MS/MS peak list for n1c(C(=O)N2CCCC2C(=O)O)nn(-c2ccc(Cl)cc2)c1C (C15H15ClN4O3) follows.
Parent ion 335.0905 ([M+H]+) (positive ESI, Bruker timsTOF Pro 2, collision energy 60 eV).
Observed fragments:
large	99.0005; 111.0005; 151.0065; 220.0283
medium	139.0066
small	93.0347; 111.0447; 123.0003; 139.0394
Ion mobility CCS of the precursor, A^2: 177.2
